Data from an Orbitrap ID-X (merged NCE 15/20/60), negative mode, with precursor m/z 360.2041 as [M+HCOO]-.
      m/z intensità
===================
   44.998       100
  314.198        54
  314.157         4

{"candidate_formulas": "C17H25N5O (0.0 ppm), C17H33NS2 (+1.4 ppm), C12H25F4N5 (+4.1 ppm); 6 CHNOPSFCl formulas within 5 ppm", "formula": "C17H25N5O", "fragments": "314.198 C17H24N5O-", "smiles": "Cc1n[nH]c(C)c1CC(=O)NC1CCCc2cnn(C(C)C)c21"}
